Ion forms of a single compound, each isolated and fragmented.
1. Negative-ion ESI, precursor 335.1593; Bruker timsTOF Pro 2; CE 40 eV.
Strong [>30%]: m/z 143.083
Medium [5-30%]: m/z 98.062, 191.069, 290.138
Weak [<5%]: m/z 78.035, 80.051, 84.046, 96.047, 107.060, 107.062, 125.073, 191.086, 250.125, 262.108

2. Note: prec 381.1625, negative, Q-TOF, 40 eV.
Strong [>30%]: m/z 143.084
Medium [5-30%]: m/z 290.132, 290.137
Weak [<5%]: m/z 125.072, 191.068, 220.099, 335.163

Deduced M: 336.1666 from 335.1593 as [M-H]-; 336.1643 from 381.1625 as [M+HCOO]-.
Formula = C15H23F3N2O3
Fragments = from the [M-H]- precursor, 290.138 C14H19F3NO2-; 191.069 C9H10F3O-; 143.083 C6H11N2O2-; 125.073 C6H9N2O-; 98.062 C5H8NO-
Smiles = NC(=O)C1(O)CCCN(C(=O)CC2CCC(C(F)(F)F)CC2)C1
